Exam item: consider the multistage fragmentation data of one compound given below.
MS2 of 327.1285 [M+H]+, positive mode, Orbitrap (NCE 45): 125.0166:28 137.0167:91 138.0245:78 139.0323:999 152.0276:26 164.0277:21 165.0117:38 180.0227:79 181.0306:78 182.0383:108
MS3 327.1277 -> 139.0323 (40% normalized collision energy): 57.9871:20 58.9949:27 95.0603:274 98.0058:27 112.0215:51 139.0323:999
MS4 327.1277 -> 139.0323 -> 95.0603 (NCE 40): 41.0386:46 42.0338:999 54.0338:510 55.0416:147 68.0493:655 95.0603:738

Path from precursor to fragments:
C17H19N4OS+ -(C11H12N2O)-> C6H7N2S+ -(CS)-> C5H7N2+
FORMULA: C17H18N4OS
SMILES: Cc1nc2sccn2c1C(=O)NN=Cc1ccc(C(C)C)cc1
